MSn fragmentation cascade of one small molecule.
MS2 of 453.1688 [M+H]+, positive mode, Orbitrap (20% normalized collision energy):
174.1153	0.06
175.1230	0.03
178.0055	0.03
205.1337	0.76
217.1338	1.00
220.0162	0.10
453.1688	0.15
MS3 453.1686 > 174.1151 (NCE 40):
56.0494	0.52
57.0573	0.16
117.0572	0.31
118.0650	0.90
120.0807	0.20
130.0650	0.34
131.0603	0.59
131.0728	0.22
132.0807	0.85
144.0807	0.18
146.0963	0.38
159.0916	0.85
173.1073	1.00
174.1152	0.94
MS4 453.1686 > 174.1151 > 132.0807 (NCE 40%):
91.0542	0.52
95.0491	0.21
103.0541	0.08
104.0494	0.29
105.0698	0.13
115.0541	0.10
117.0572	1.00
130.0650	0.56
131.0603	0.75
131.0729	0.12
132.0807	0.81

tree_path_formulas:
C24H26ClN4O3+ -(C13H12ClN2O3)-> C11H14N2+ -(C2H4N)-> C9H10N+
FORMULA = C24H25ClN4O3
SMILES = CC(=O)N1CCN(c2ccccc2CNC(=O)c2c(-c3ccccc3Cl)noc2C)CC1
